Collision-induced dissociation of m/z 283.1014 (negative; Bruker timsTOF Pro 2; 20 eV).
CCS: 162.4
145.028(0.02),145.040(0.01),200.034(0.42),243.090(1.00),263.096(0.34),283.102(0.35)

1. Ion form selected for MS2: [M-H]-
2. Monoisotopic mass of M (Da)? 284.1085
3. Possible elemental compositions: C12H14F2N4O2 (+0.7 ppm), C13H18FN2O2P (-1.1 ppm), C14H20O4S (+1.6 ppm), C17H17ClN2 (+2.3 ppm), C13H23Cl2FO (-8.2 ppm); 28 CHNOPSFCl formulas within 10 ppm
4. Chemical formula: C12H14F2N4O2
5. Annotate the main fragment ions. 263.096 C12H12FN4O2-, 243.090 C12H11N4O2-
6. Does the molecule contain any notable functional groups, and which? amide; pyridine
7. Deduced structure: CC(C)N(CC(F)F)C(=O)c1cccn2c(=O)[nH]nc12
